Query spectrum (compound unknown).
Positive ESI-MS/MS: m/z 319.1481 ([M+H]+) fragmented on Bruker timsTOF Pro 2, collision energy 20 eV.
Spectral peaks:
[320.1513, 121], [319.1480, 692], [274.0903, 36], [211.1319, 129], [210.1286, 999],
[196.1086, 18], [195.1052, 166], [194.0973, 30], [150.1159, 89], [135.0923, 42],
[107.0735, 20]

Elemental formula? C17H22N2O2S. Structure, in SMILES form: Cc1ccc(S(=O)(=O)Nc2ccccc2CN(C)C)c(C)c1. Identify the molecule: N-{2-[(dimethylamino)methyl]phenyl}-2,4-dimethylbenzene-1-sulfonamide.
